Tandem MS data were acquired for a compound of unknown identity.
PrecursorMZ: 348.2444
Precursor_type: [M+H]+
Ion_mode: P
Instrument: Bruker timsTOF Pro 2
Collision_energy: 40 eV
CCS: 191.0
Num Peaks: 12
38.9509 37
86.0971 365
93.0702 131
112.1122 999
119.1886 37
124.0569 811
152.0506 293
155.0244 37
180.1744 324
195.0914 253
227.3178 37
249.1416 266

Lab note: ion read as [M+H]+, so M = 348.2444 - 1.0073 = 347.2371 Da.
Mass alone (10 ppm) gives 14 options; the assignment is C20H30FN3O, error -0.5 ppm, RDBE 7.
Assign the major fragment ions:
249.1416 C14H18FN2O+, loss of C6H13N
195.0914 C13H11N2+, loss of C7H20FNO
180.1744 C12H22N+, loss of C8H9FN2O
152.0506 C8H7FNO+, loss of C12H24N2
124.0569 C7H7FN+, loss of C13H24N2O
112.1122 C7H14N+, loss of C13H17FN2O
93.0702 C7H9+, loss of C13H22FN3O
86.0971 C5H12N+, loss of C15H19FN2O
Fragmentation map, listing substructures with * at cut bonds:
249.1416 *CC1CCCN(C(C(N)=O)c2ccc(F)cc2)C1
180.1744 *CCCC(C*)CN1CCC(C)CC1
152.0506 *C(C(N)=O)c1ccc(F)cc1
112.1122 *CN1CCC(C)CC1
ID: CC1CCN(CC2CCCN(C(C(N)=O)c3ccc(F)cc3)C2)CC1  FORMULA: C20H30FN3O
